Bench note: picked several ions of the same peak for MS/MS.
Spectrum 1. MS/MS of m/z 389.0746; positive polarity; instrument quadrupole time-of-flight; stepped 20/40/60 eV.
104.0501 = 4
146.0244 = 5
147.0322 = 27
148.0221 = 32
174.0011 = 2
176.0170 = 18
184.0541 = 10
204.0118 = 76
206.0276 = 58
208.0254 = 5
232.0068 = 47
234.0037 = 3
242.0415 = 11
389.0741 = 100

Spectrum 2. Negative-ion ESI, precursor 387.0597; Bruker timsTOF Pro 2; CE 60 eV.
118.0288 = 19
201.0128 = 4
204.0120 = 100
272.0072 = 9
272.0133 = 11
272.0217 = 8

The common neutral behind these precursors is 388.0673 from 389.0746 as [M+H]+; 388.0670 from 387.0597 as [M-H]-.
Formula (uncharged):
C17H16N4O3S2
Top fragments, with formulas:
from the [M-H]- precursor, 204.0120 C10H6NO2S-, 201.0128 C10H5N2OS-
Write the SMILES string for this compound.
O1COc2ccc(-c3ncc(C(=O)Nc4nnc(C(C)(C)C)s4)s3)cc21
Exam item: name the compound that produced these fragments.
2-(1,3-dioxaindan-5-yl)-N-(5-tert-butyl-1,3,4-thiadiazol-2-yl)-1,3-thiazole-5-carboxamide
